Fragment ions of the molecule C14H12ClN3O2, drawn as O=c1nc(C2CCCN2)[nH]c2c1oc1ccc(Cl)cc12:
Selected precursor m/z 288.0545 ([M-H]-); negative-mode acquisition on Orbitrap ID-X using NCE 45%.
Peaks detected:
288.0537   766 [C14H11ClN3O2-]
260.0220   1000 [C12H7ClN3O2-]
243.9907   246 [C11H3ClN3O2-]
233.0112   137 [C11H6ClN2O2-]
232.0034   78 [C11H5ClN2O2-]
218.9958   92 [C10H4ClN2O2-]
217.9875   79 [C10H3ClN2O2-]
175.9903   684
140.0140   60
41.9981   982 [CNO-]
